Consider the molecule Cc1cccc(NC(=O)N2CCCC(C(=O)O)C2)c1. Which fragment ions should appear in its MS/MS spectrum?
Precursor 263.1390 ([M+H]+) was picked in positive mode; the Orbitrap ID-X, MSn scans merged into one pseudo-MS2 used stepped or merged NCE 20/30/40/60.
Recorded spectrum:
n | M/Z | Intensity
1 | 44.049 | 68
2 | 55.054 | 143
3 | 56.049 | 261
4 | 84.081 | 1000
5 | 91.054 | 66
6 | 112.075 | 677
7 | 128.070 | 69
8 | 130.086 | 727
9 | 202.123 | 70
10 | 245.128 | 254
11 | 263.138 | 396
